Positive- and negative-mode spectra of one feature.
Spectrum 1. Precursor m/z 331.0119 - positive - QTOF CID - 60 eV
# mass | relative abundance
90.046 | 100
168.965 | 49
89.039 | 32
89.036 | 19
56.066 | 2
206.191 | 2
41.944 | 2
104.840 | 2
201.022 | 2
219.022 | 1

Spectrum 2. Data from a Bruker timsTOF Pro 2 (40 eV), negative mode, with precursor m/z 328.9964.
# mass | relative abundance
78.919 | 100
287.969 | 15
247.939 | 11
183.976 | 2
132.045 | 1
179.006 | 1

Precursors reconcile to 330.0046 from 331.0119 as [M+H]+, 330.0037 from 328.9964 as [M-H]-.
Molecular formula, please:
C12H15BrN2O2S
Key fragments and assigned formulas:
from the [M-H]- precursor, 287.969 C10H11BrNO2S-; 247.939 C7H7BrNO2S-; 78.919 Br-
Suggested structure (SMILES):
CCC(CC#N)NS(=O)(=O)c1cccc(C)c1Br
